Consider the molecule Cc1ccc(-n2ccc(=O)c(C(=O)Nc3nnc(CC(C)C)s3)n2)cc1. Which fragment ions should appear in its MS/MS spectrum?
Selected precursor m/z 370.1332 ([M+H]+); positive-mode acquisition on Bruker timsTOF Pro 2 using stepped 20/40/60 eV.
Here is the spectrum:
m/z 103.055  2; 115.042  2; 130.066  11; 142.053  33; 155.061  3; 156.069  2; 157.077  3; 184.055  5; 185.072  62; 187.087  3; 213.067  16; 370.135  100
Ion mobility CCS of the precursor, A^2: 193.9
